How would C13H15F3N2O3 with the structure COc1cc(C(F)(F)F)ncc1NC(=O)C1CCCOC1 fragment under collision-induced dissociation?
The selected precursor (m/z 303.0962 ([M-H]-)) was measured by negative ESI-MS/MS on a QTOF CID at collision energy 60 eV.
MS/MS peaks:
203.008 100 (C7H2F3N2O2-) / 176.020 13 (C6H3F3N2O-) / 155.006 12 (C6HF2N2O-) / 183.000 9 (C7HF2N2O2-) / 132.991 4 / 187.011 3
134.999 3 / 133.013 3
